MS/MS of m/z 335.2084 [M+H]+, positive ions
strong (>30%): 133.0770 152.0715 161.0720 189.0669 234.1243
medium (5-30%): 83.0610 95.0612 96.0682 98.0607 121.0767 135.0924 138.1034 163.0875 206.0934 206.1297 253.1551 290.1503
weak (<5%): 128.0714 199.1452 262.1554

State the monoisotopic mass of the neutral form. 334.2005
Predicted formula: C17H26N4O3
SMILES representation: n1(C)ccnc1C1C(C(=O)N2CCCCCO2)CCC(=O)N1CC
Instrument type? Bruker timsTOF Pro 2
Energy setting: 40 eV
CCS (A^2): 177.9
